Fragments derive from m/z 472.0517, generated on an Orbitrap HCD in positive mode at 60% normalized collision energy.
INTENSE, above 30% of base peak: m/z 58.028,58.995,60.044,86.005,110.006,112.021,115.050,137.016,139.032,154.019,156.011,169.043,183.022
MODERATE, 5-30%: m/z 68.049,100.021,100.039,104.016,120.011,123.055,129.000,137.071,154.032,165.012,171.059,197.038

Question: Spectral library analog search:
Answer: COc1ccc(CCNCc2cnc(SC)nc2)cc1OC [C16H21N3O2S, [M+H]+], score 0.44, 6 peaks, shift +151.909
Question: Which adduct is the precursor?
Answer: [M+H]+
Question: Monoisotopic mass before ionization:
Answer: 471.0453
Question: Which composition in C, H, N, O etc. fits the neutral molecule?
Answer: C15H17N7O5S3
Question: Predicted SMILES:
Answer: COC1(NC(=O)CSCC#N)C(=O)N2C(C(=O)O)=C(CSc3nnnn3C)CSC21
Question: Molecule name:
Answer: cefmetazole
